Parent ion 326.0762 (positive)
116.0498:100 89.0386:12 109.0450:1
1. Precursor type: [M+H]+
2. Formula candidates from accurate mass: C17H12FN3OS (+1.3 ppm), C10H14F6NO2P (+7.0 ppm), C17H9F2N3O2 (+8.1 ppm); 75 CHNOPSFCl formulas within 10 ppm
3. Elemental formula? C17H12FN3OS
4. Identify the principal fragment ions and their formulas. 116.0498 C8H6N+, 89.0386 C7H5+
5. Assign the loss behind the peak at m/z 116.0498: C9H7FN2OS
6. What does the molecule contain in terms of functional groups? nitrile; thioether; benzene ring; aryl fluoride
7. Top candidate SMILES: N#Cc1ccccc1CSc1nnc(Cc2cccc(F)c2)o1
8. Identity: 2-[({5-[(3-fluorophenyl)methyl]-1,3,4-oxadiazol-2-yl}sulfanyl)methyl]benzonitrile
9. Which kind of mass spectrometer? Bruker timsTOF Pro 2
10. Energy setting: 40 eV
11. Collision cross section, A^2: 171.8
